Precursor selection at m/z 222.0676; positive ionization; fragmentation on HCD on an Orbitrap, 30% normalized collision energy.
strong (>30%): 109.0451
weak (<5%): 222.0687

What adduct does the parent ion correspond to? [M+H]+. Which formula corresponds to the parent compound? C10H8FN3O2. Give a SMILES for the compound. OC(=O)c1cn(Cc2cccc(F)c2)nn1. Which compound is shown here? 1-(3-fluorobenzyl)-1H-1,2,3-triazole-4-carboxylic acid.
